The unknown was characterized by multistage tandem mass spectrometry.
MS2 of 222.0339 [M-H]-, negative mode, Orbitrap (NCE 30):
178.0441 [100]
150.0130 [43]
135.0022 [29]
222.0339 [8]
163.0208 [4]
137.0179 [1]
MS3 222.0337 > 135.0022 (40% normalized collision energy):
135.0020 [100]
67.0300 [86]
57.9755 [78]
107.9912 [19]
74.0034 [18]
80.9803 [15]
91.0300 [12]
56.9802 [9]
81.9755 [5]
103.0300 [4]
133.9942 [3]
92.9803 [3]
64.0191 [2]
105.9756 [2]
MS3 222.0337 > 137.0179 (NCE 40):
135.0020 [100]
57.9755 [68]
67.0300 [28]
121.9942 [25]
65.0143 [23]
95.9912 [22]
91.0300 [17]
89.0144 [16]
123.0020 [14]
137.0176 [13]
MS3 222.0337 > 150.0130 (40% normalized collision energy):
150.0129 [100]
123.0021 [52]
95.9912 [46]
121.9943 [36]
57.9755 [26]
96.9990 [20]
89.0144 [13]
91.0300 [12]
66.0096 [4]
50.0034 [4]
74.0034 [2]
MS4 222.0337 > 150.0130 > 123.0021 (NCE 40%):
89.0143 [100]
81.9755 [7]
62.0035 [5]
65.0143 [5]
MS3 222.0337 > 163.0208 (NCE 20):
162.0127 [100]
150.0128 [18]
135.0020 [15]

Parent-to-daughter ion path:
C9H8N3O2S- -(C3H5NO2)-> C6H3N2S-
C9H8N3O2S- -(C3H3NO2)-> C6H5N2S-
C9H8N3O2S- -(C3H4O2)-> C6H4N3S- -(CHN)-> C5H3N2S-
C9H8N3O2S- -(C2H3O2)-> C7H5N3S-
What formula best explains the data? C9H9N3O2S. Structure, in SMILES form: n1cnc2sccc2c1NC(C)C(=O)O.
